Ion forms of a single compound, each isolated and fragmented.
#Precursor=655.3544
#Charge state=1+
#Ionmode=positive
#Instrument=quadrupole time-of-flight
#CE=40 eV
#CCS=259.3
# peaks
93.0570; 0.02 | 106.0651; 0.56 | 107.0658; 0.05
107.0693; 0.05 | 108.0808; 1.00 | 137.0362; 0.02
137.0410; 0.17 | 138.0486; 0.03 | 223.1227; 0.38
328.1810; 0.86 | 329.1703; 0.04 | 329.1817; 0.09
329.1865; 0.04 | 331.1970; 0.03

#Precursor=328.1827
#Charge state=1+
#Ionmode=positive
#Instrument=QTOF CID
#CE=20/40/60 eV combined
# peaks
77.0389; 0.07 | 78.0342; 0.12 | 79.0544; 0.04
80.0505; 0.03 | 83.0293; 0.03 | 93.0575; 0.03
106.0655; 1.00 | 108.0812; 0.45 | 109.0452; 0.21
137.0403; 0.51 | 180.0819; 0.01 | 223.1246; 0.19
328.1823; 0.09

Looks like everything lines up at 327.1736 from 655.3544 as [2M+H]+, 327.1754 from 328.1827 as [M+H]+ neutral.
Deduce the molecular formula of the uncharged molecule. C19H22FN3O
Major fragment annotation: from the [M+H]+ precursor, 223.1246 C12H16FN2O+, 137.0403 C8H6FO+, 109.0452 C7H6F+, 108.0812 C7H10N+, 106.0655 C7H8N+
Propose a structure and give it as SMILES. Cc1cc(C(=O)N2CCN(C(C)c3cccnc3)CC2)ccc1F
Common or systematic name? 1-(4-fluoro-3-methylbenzoyl)-4-[1-(pyridin-3-yl)ethyl]piperazine
